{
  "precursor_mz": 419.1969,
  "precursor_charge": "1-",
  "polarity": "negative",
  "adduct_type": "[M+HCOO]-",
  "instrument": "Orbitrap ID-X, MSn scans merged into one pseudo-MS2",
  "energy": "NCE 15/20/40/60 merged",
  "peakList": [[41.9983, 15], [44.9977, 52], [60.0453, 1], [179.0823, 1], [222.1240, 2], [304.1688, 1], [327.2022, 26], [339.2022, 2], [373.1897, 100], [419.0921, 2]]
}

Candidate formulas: C16H30N4O4S (-0.2 ppm), C15H32ClFN2O5 (+0.9 ppm), C17H26N8S (-3.8 ppm); 29 CHNOPSFCl formulas within 5 ppm
State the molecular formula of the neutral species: C16H30N4O4S
Which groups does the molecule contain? amide; primary amine; urea; thioether
Connectivity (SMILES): C12NC(=O)NC1CSC2CCCCC(=O)NCCOCCOCCN
